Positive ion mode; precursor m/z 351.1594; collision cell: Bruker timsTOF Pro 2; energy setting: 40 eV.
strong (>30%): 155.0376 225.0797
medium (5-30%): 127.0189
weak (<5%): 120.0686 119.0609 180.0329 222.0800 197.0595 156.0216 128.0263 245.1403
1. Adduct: [M+H]+
2. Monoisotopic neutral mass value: 350.1510
3. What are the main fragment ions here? 225.0797 C11H14ClN2O+; 222.0800 C11H13ClN3+; 180.0329 C8H7ClN3+; 155.0376 C7H8ClN2+; 120.0686 C7H8N2+; 119.0609 C7H7N2+
4. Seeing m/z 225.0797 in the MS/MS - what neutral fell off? C6H10N2O
5. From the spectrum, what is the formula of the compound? C17H23ClN4O2
6. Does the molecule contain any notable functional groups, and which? amide; aniline nitrogen; benzene ring; aryl chloride
7. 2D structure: CCCC(=O)Nc1ccc(Cl)c(NCc2noc(C(C)(C)C)n2)c1
